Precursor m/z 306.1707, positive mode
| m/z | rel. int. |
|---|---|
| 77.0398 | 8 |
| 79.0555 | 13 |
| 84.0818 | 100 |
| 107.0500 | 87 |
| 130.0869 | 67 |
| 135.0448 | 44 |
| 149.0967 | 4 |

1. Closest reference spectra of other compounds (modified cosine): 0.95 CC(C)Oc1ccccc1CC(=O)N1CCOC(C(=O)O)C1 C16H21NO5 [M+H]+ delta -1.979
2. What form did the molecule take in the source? [M+H]+
3. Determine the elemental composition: C17H23NO4
4. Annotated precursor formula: C17H24NO4+
5. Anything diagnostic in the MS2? 84.0818 = tetrahydropyridinium (piperidine type); 77.0398 = phenyl
6. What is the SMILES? CC(C)Oc1ccccc1CC(=O)N1CCCCC1C(=O)O
7. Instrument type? Bruker timsTOF Pro 2
8. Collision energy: 40 eV
9. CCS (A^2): 172.2
